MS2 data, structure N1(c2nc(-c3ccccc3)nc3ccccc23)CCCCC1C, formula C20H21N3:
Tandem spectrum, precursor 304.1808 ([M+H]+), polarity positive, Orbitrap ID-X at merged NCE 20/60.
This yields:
304.1810(100) "C20H22N3+"
248.1182(6) "C16H14N3+"
235.1107(3) "C15H13N3+"
234.1028(16) "C15H12N3+"
222.1027(26) "C14H12N3+"
207.0917(3) "C14H11N2+"
206.0839(4) "C14H10N2+"
205.0761(16) "C14H9N2+"
55.0542(5) "C4H7+"
